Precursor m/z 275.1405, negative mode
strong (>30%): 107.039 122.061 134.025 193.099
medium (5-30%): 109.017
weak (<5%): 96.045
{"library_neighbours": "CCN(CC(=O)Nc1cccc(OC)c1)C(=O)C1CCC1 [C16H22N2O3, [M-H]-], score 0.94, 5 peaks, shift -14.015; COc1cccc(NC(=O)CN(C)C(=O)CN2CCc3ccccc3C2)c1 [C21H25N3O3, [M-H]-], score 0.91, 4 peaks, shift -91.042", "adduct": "[M-H]-", "formula": "C15H20N2O3", "precursor_ion": "C15H19N2O3-", "smiles": "COc1cccc(NC(=O)CN(C)C(=O)C2CCC2)c1", "name": "2-(1-cyclobutyl-N-methylformamido)-N-(3-methoxyphenyl)acetamide", "instrument": "Bruker timsTOF Pro 2", "collision_energy": "40 eV", "ccs": "170.8"}
